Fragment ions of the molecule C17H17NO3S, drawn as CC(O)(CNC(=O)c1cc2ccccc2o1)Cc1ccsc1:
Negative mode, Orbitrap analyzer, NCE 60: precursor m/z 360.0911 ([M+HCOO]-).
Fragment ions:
mz,intensity,formula
44.9976,999,
117.0339,741,
98.0241,505,C4H4NO2-
41.9980,270,CNO-
70.0292,249,C3H4NO-
216.0662,25,C12H10NO3-
